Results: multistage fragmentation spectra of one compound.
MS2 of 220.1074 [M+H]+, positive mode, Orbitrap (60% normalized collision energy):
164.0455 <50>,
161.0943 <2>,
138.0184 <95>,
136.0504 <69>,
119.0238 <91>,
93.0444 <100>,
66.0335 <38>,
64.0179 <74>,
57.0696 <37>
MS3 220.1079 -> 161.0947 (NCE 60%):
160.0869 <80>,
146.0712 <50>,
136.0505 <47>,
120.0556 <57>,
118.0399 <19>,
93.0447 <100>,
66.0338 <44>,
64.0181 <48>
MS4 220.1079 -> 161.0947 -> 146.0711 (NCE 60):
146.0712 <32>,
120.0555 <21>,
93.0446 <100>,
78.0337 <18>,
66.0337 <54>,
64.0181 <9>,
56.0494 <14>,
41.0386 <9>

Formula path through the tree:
C11H14N3O2+ -(C2H3O2)-> C9H11N3+ -(CH3)-> C8H8N3+
{"formula": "C11H13N3O2", "smiles": "c1(C(C)(C)C)nnc2ccc(C(=O)O)cn12"}
